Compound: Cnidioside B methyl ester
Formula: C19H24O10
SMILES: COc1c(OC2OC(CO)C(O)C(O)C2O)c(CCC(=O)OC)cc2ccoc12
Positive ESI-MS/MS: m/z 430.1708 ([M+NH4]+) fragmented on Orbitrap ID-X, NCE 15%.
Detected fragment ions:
219.0655: 100
251.0915: 74
177.0553: 4
187.0392: 2
